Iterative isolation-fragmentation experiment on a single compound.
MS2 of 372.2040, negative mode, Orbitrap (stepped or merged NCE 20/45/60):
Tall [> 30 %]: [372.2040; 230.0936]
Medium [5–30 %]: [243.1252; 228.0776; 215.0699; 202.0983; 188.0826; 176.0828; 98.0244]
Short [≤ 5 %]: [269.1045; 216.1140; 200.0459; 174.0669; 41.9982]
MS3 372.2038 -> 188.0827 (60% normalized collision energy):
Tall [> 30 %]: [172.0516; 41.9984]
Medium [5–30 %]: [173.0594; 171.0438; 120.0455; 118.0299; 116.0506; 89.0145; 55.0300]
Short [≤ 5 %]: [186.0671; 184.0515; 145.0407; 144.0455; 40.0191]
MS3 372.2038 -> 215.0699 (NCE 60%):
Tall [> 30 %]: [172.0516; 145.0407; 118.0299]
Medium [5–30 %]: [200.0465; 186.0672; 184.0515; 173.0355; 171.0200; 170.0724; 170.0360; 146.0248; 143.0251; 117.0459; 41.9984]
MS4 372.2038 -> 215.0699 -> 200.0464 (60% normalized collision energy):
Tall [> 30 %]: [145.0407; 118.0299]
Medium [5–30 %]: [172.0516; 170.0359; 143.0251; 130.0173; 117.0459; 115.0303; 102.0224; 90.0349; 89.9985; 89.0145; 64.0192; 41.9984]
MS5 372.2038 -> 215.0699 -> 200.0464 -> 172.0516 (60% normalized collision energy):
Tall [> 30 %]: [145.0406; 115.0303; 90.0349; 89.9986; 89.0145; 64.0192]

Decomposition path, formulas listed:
C19H26N5O3- -(C9H16N2O2)-> C10H10N3O-
C19H26N5O3- -(C8H17N2O)-> C11H9N3O2- -(CH3)-> C10H6N3O2- -(CO)-> C9H6N3O-
Adduct: [M-H]-
Formula: C19H27N5O3
Smiles: Cc1nn(C)c2[nH]c(=O)c(CCC(=O)NCC(=O)N3CCCCC3)c(C)c12
